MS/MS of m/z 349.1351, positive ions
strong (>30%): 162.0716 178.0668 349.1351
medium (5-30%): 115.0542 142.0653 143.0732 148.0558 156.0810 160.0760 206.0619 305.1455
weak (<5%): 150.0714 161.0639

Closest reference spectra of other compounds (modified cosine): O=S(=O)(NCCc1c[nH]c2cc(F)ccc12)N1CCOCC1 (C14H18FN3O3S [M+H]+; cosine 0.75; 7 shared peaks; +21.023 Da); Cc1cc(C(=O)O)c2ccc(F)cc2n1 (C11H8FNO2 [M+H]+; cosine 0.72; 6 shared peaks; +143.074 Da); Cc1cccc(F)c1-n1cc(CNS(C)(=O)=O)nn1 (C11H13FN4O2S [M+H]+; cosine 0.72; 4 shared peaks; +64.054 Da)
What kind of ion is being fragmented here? [M+H]+
Determine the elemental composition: C21H17FN2O2
2D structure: Cc1c(Cc2ccc3ccccc3n2)c2cc(F)ccc2n1CC(=O)O
Instrument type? Orbitrap ID-X
Which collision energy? merged NCE 20/45/60
